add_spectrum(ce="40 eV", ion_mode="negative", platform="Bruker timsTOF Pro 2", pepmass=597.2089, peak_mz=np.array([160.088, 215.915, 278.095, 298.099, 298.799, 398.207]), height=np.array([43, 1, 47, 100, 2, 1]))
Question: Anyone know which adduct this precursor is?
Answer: [2M-H]-
Question: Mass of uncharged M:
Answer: 299.1070
Question: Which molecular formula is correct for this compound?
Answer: C16H14FN3O2
Question: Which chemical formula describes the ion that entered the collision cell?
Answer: C32H27F2N6O4-
Question: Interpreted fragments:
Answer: 160.088 C9H10N3-
Question: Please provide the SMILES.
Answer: O=C(c1ccc(O)cc1F)N(C)Cc1nc2ccccc2[nH]1
